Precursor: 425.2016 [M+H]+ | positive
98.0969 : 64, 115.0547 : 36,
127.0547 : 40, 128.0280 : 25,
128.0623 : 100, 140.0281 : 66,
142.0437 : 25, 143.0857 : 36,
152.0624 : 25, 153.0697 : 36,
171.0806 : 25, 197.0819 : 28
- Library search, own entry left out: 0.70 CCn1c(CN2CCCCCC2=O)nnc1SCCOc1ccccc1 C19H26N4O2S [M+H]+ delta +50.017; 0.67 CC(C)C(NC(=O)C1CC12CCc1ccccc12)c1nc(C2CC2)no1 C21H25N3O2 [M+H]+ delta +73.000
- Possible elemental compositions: C23H28N4O2S (+2.4 ppm), C14H32Cl2F2N6O2 (+2.7 ppm), C11H28F3N8O4P (+4.7 ppm), C16H31ClFN6O2P (+5.8 ppm), C20H29F5N2S (-6.7 ppm); 137 CHNOPSFCl formulas within 10 ppm
- Which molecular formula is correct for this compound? C23H28N4O2S
- Assign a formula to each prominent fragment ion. 140.0281 C5H6N3S+; 128.0623 C10H8+; 98.0969 C6H12N+
- Structure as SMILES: S(CCOc1ccc2ccccc2c1)c1nnc(CN2CCCCCC2=O)n1CC
- Annotated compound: 1-[(4-ethyl-5-{[2-(naphthalen-2-yloxy)ethyl]sulfanyl}-4H-1,2,4-triazol-3-yl)methyl]azepan-2-one
- Which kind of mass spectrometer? Bruker timsTOF Pro 2
- Collision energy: 60 eV
- Collision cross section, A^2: 207.8
